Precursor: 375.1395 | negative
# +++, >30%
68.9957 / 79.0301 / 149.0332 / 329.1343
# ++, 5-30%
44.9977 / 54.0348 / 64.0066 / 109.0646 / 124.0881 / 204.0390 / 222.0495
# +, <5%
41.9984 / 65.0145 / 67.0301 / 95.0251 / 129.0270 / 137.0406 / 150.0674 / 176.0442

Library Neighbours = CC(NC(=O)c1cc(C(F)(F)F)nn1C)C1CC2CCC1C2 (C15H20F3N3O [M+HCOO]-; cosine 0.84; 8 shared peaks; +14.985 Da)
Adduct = [M+HCOO]-
Candidate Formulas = C12H28Cl2N4S (+0.4 ppm), C13H17F3N6O (-0.9 ppm), C14H25ClF2O4 (+1.1 ppm), C16H16F2N6 (+2.6 ppm), C10H18F4N6O2 (-4.4 ppm); 28 CHNOPSFCl formulas within 5 ppm
Formula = C13H17F3N6O
Groups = urea; pyrazole; trifluoromethyl
Smiles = c1(CNC(=O)Nc2cn(C)nc2CC)cc(C(F)(F)F)nn1C
Instrument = Orbitrap ID-X, MSn scans merged into one pseudo-MS2
Collision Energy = NCE 15/20/40/60 merged
